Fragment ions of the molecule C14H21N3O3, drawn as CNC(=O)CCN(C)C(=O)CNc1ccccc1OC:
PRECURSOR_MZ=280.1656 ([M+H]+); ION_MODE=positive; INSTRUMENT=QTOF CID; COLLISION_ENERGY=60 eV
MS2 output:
above 30% of base peak | 120.0451 [C7H6NO+], 121.0524 [C7H7NO+]
5-30% | 77.0387 [C6H5+], 93.0577 [C6H7N+]
below 5% | 74.0603 [C3H8NO+], 79.0542 [C6H7+], 91.0548 [C7H7+], 93.0340 [C6H5O+], 106.0657 [C7H8N+], 136.0761 [C8H10NO+]
Ion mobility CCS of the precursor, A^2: 163.9
